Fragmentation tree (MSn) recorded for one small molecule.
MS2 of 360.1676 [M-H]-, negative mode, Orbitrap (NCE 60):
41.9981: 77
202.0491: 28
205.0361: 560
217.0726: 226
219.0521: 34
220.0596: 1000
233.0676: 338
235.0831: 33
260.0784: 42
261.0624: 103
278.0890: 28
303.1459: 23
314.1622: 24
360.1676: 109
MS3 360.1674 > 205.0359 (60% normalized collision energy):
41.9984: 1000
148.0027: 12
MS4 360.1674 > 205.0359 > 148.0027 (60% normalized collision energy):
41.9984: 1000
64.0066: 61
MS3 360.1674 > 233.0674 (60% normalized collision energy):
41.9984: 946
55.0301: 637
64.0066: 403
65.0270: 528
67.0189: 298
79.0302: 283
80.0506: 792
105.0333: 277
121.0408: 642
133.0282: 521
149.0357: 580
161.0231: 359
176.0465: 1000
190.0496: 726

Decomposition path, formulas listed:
C17H22N5O4- -(C9H17NO)-> C8H5N4O3-
C17H22N5O4- -(C7H13NO)-> C10H9N4O3-
Question: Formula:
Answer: C17H23N5O4
Question: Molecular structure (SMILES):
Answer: Cn1c(=O)c2nc(CCC(=O)NC3CCCCC3)c(=O)[nH]c2n(C)c1=O
Question: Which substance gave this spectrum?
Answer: N-cyclohexyl-3-(7-hydroxy-1,3-dimethyl-2,4-dioxo-1,2,3,4-tetrahydropteridin-6-yl)propanamide
